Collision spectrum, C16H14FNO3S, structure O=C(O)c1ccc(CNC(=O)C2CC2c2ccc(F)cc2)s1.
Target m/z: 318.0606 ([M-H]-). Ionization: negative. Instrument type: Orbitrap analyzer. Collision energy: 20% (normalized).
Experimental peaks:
178.0668 (54), 274.0704 (100), 306.0605 (6)
